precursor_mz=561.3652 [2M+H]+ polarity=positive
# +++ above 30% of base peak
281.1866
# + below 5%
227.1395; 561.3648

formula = C15H24N2O3
smiles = O=C1CCCC(C(=O)N2CCC(OCC3CC3)CC2)N1
instrument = Bruker timsTOF Pro 2
collision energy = 20 eV
ccs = 230.4
